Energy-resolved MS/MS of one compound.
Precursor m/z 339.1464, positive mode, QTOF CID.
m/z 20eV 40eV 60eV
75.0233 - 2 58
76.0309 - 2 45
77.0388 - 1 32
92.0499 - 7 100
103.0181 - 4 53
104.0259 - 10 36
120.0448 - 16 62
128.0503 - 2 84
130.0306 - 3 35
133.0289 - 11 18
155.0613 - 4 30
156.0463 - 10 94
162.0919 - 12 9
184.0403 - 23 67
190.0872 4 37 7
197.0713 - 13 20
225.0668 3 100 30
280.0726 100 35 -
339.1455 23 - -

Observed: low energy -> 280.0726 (C15H10N3O3+) base peak; high energy -> 92.0499 (C6H6N+) base peak.
Ion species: [M+H]+
So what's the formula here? C18H18N4O3
What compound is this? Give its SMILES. CCCNC(=O)c1cccc(C(=O)Nc2cnc3onc(C)c3c2)c1
